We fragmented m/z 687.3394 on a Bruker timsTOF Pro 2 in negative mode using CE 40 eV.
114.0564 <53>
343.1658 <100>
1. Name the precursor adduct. [2M-H]-
2. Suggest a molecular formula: C19H24N2O4
3. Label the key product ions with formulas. 343.1658 C19H23N2O4-, 114.0564 C5H8NO2-
4. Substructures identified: carboxylic acid, amide, lactam, benzene ring, pyrrolidine
5. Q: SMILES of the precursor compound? O=C1C(C(=O)N2CCC(C(=O)O)C2)CCN1c1ccc(C(C)C)cc1
